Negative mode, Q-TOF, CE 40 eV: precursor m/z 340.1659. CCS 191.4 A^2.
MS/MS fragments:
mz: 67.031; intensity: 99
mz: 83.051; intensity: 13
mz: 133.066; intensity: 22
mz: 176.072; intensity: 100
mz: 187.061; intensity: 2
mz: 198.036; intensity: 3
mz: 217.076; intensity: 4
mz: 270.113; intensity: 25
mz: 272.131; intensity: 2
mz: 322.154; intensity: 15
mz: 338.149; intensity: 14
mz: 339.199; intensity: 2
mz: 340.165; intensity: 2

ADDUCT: [M-H]-
FORMULA: C19H23N3O3
SMILES: O=C(NC1CC(Cn2cccn2)CC1O)c1cccc2c1COCC2
